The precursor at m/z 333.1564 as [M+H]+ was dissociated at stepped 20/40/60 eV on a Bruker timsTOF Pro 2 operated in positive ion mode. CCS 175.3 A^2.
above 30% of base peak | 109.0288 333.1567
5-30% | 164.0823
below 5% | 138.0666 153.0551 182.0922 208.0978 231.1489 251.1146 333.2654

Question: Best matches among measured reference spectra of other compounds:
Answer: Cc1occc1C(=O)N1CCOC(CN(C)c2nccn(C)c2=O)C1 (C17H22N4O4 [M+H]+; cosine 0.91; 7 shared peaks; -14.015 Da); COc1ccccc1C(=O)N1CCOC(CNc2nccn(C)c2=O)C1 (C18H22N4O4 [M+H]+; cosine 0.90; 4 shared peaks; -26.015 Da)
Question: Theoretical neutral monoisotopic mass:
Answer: 332.1485
Question: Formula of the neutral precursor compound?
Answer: C16H20N4O4
Question: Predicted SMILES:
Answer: Cc1occc1C(=O)N1CCOC(CNc2nccn(C)c2=O)C1
